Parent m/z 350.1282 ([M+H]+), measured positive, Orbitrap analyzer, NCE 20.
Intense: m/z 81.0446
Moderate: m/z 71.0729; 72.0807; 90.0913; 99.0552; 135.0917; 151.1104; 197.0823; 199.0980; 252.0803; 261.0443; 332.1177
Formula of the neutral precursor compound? C15H19N5O3S
SMILES: C(#N)c1ccc(S(=O)(=O)NCC(C)(C)O)c(NCc2ccn[nH]2)c1
